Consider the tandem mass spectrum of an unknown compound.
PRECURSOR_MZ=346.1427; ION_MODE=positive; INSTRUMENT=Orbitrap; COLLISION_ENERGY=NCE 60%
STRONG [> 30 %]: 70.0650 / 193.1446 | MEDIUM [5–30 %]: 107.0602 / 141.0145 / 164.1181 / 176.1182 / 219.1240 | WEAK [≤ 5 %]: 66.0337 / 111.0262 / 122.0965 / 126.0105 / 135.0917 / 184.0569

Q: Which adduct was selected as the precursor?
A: [M+H]+
Q: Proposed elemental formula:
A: C17H20ClN5O
Q: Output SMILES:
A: Cc1cc(N2CCCC2)nc(CNC(=O)Nc2ccccc2Cl)n1
